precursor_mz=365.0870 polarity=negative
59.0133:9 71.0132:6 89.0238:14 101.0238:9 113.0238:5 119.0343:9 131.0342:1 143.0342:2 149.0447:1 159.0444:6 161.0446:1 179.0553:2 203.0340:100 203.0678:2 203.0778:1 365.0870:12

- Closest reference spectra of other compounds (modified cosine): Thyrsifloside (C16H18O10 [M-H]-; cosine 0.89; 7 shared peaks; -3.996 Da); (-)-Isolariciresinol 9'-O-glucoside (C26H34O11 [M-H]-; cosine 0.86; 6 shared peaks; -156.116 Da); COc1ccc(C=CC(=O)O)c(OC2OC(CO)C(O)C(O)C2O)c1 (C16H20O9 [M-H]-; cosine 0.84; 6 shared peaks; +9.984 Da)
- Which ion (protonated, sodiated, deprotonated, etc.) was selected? [M-H]-
- What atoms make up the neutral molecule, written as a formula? C17H18O9
- Are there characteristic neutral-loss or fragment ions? 113.0238 = hexuronic-acid or hexose ring fragment, 59.0133 = acetate or sugar cross-ring ion
- What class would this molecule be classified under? Carbohydrates and carbohydrate conjugates
- Elucidated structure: C1(CO)OC(Oc2c(C=CC(=O)O)ccc3occc23)C(O)C(O)C1O
- Common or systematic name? Isopsoralenoside
- Instrument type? Orbitrap ID-X
- Which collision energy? NCE 15%
